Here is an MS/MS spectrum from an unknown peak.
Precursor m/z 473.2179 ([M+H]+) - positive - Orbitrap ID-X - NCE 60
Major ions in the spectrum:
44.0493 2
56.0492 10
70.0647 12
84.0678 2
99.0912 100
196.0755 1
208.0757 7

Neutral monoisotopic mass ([M+H]+): 473.2179 - 1.0073 = 472.2106 Da
The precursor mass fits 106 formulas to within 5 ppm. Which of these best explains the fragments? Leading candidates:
C25H30F2N4OS -0.5 ppm, 100%
C22H29ClN8O2 +0.9 ppm, 100%
C27H28N4O4 -0.9 ppm, 100%
C17H32ClF3N8S -1.1 ppm, 100%
C21H29N8O3P +1.3 ppm, 100%
Coverage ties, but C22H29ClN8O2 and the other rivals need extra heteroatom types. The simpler C27H28N4O4 is right (-0.9 ppm; RDBE 16).
Top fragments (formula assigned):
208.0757 C14H10NO+, loss of C13H19N3O3
99.0912 C5H11N2+, loss of C22H18N2O4
70.0647 C4H8N+, loss of C23H21N3O4
56.0492 C3H6N+, loss of C24H23N3O4
Record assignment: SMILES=COc1ccc(NC(=O)N2CCN(Cc3nc4cc(-c5ccccc5)ccc4o3)CC2)c(OC)c1; formula=C27H28N4O4
